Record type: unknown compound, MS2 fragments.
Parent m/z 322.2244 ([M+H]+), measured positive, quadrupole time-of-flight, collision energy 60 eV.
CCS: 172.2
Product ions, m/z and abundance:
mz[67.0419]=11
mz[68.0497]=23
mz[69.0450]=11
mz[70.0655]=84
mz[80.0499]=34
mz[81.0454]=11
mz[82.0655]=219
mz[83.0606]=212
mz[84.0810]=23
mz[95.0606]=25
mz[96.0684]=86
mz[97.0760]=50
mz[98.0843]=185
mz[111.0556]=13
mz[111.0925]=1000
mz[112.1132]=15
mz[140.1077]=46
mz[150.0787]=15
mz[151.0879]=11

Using [M+H]+, the arithmetic 322.2244 - 1.0073 gives 321.2171 Da for M.
10 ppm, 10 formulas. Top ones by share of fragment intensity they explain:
C13H28FN5O3 -1.5 ppm, 97%
C16H27N5O2 +2.0 ppm, 100%
C11H25F2N9 -9.3 ppm, 97%
C14H26F3N5 +9.6 ppm, 97%
C16H27N5O2 explains m/z 140.1077 as C8H14NO+, a fragment for which C11H25F2N9 has no subformula.
Taking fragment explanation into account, C16H27N5O2 ranks highest (+2.0 ppm; RDBE 6).
Here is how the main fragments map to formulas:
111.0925 C6H11N2+, loss of C10H17N3O2
98.0843 C5H10N2+, loss of C11H18N3O2
97.0760 C5H9N2+, loss of C11H19N3O2
96.0684 C5H8N2+, loss of C11H20N3O2
83.0606 C4H7N2+, loss of C12H21N3O2
82.0655 C5H8N+, loss of C11H20N4O2
70.0655 C4H8N+, loss of C12H20N4O2
Pieces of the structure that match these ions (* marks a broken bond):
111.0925 *CN1CCN(C)C(*)C1
98.0843 *C1CN(*)CCN1C
97.0760 *C1CN(*)CCN1C
96.0684 *C1CN(*)CCN1C
Answer: C16H27N5O2, Cc1noc(C2CN(CC3CCCCN(C)C3=O)CCN2C)n1
